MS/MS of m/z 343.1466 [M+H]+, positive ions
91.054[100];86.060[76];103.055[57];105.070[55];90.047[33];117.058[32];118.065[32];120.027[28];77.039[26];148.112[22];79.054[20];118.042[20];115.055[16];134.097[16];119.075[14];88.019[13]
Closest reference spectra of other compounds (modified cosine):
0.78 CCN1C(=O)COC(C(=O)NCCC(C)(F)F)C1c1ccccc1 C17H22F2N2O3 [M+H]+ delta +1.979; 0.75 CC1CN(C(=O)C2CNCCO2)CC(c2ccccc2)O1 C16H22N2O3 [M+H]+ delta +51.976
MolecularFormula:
C16H20F2N2O4
Calculate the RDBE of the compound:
7
Q: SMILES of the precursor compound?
CCN1C(=O)COC(C(=O)NCC(F)(F)CO)C1c1ccccc1
Instrument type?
Bruker timsTOF Pro 2
CE:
60 eV
CCS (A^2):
175.2
